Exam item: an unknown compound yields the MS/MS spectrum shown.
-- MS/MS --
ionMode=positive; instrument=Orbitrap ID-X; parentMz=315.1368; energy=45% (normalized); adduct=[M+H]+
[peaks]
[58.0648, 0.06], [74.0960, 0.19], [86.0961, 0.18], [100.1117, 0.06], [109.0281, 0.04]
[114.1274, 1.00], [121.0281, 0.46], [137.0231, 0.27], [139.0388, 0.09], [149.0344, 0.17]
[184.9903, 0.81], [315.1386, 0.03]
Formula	C14H22N2O4S
Smiles	O1COc2ccc(S(=O)(=O)NCC(C)N(CC)CC)cc21
